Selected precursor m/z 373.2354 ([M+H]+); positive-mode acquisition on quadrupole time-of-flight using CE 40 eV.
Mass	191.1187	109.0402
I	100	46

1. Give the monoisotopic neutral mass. 372.2274
2. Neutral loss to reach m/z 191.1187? C8H14N4O
3. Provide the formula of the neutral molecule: C19H28N6O2
4. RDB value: 9
5. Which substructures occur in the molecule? amide; methoxy; pyrrolidine; pyrazole
6. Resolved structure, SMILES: c1nnc(C2CC(OC)CN2C(=O)c2cc(C)n(C3CCCCC3)n2)n1C
